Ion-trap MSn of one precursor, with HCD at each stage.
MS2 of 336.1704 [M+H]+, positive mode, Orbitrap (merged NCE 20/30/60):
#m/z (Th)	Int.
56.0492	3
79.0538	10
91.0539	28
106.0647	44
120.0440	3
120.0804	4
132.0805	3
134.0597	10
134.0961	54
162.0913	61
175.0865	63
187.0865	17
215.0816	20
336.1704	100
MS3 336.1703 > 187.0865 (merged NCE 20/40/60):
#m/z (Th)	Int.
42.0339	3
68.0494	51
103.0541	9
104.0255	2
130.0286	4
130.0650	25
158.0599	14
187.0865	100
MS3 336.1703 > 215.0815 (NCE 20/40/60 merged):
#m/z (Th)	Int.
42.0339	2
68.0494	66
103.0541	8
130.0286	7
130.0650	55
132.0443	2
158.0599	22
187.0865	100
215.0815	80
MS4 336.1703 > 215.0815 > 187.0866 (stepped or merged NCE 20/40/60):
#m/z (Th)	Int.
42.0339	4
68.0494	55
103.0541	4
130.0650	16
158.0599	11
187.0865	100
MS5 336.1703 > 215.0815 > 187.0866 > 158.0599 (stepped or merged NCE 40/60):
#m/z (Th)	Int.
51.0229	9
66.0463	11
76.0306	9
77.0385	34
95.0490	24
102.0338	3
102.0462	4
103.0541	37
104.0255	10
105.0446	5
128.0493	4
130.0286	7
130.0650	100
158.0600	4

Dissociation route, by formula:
C20H22N3O2+ -(C9H11NO)-> C11H11N2O+
C20H22N3O2+ -(C8H11N)-> C12H11N2O2+ -(CO)-> C11H11N2O+ -(CH3N)-> C10H8NO+
What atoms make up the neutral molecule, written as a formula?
C20H21N3O2
Enter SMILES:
CCN(C(=O)COc1nc(CC)nc2ccccc12)c1ccccc1
